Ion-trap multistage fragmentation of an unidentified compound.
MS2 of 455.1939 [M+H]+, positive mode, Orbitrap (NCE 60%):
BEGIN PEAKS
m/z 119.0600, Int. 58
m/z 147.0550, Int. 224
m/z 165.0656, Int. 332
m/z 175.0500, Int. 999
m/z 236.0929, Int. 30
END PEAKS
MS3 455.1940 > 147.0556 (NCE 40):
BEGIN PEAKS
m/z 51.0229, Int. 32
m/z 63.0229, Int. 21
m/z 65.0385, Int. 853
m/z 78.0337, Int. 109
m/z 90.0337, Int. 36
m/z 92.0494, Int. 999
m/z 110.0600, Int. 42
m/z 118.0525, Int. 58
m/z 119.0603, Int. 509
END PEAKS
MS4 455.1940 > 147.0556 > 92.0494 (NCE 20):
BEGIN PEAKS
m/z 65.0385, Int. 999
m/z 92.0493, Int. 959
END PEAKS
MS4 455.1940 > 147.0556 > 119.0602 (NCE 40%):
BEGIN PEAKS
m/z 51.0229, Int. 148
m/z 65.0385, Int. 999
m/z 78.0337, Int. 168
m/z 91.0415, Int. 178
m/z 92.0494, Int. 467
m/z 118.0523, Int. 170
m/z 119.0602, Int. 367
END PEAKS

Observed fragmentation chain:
C24H23N8O2+ -(C16H16N6O)-> C8H7N2O+ -(C2HNO)-> C6H6N+
C24H23N8O2+ -(C16H16N6O)-> C8H7N2O+ -(CO)-> C7H7N2+
- Give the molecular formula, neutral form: C24H22N8O2
- Tentative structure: Cn1c(=O)[nH]c2ccc(C(=O)NCCC3CN(c4ncnc5[nH]ncc45)c4ccccc43)cc21
